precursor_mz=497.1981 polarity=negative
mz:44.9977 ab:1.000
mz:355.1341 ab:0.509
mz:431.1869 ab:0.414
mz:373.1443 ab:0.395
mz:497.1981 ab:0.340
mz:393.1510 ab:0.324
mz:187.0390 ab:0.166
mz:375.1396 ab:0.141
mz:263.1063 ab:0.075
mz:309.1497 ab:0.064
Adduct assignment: [M+HCOO]-
So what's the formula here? C24H30F2O6
Ion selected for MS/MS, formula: C25H31F2O8-
What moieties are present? ketone; alcohol; steroid-type tetracycle
Which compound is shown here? Fluocinolone acetonide
Q: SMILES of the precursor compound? CC1(C)OC2CC3C4CC(F)C5=CC(=O)C=CC5(C)C4(F)C(O)CC3(C)C2(C(=O)CO)O1
Which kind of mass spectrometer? Orbitrap ID-X
Collision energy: NCE 20/30/60 merged
